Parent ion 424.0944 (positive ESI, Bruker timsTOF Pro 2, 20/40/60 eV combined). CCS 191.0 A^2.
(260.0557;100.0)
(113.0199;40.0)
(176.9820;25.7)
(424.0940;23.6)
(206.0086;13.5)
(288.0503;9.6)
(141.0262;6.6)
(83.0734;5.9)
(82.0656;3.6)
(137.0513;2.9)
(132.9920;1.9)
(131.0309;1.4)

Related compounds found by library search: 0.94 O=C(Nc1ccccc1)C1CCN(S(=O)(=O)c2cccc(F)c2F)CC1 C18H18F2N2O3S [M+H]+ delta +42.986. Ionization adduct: [M+H]+. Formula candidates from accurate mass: C14H14FN9O4S (-0.5 ppm), C19H16F3N3O3S (+1.6 ppm), C14H20ClF5N3O2P (-7.2 ppm), C14H21ClF3NO8 (-8.6 ppm); 232 CHNOPSFCl formulas within 10 ppm. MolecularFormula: C19H16F3N3O3S. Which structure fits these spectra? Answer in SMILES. O=S(=O)(c1cc(F)cc(F)c1)N1CCCC(c2nc(-c3ccc(F)cc3)no2)C1.
